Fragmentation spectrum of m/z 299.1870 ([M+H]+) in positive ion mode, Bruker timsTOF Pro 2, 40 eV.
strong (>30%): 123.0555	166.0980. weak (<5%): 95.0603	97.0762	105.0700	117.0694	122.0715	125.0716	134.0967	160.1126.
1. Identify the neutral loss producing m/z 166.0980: C9H11N
2. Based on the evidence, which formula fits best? C17H22N4O
3. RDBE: 9
4. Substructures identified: amide; tertiary amine; benzene ring; pyrazole
5. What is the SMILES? Cc1cc(C(=O)NCCN2CCc3ccccc3C2)n(C)n1
